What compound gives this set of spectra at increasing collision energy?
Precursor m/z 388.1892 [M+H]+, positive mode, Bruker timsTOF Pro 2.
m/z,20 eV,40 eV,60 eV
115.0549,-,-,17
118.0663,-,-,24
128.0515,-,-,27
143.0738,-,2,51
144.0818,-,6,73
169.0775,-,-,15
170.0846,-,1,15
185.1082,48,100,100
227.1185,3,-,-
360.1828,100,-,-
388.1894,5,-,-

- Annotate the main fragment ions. 185.1082 C12H13N2+, 170.0846 C11H10N2+, 169.0775 C11H9N2+, 128.0515 C9H6N+, 118.0663 C8H8N+
- Provide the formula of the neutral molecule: C21H21N7O
- Annotation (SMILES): Cc1nn(-c2ccccc2)c(C)c1CCC(=O)Nc1cccc(-n2cnnn2)c1
